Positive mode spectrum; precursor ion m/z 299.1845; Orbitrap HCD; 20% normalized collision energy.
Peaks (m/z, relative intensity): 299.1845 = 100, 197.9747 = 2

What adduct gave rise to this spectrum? [M+Na]+. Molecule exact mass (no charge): 276.1950. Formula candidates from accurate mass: C15H24N4O (+1.0 ppm), C15H32S2 (+2.7 ppm), C12H25FN4O2 (-3.2 ppm). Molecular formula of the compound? C15H24N4O.
